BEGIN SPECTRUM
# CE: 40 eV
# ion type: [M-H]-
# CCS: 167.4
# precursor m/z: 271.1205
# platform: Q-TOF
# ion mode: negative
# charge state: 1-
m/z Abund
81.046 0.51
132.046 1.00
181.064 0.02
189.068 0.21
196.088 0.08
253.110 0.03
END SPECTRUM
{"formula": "C14H16N4O2", "fragments": "189.068 C10H9N2O2-, 132.046 C8H6NO-, 81.046 C4H5N2-", "smiles": "CNC(=O)c1ccc(C)c(NC(=O)c2cncn2C)c1"}
